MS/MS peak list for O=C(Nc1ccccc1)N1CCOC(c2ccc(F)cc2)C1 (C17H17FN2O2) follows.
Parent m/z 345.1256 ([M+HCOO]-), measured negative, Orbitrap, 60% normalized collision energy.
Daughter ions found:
strong (>30%): 150.0717 [C9H9FN-] 44.9977 92.0500 [C6H6N-] 119.0496 [C8H7O-]
medium (5-30%): 160.0763 [C10H10NO-] 137.0402 95.0297 [C6H4F-] 148.0558 [C9H7FN-] 123.0246 [C7H4FO-] 158.0603 [C10H8NO-]
weak (<5%): 144.0449 [C9H6NO-]
